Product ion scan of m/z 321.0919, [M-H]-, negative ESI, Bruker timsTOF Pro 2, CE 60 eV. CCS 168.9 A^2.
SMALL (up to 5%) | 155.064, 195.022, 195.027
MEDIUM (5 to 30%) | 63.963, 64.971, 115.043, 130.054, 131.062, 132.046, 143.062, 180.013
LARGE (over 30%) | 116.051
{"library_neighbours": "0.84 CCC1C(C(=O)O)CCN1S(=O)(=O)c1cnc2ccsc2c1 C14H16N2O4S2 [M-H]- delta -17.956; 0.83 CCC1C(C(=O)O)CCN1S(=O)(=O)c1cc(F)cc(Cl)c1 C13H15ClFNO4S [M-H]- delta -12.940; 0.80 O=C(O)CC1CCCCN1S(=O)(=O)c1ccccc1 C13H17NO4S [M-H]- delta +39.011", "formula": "C15H18N2O4S", "fragments": "195.022 C8H7N2O2S-; 180.013 C8H6NO2S-; 116.051 C8H6N-; 115.043 C8H5N-; 64.971 HO2S-; 63.963 O2S-", "groups": "carboxylic acid, nitrile, sulfonamide, benzene ring, piperidine", "smiles": "N#CCc1cccc(S(=O)(=O)N2CCCCC2CC(=O)O)c1"}
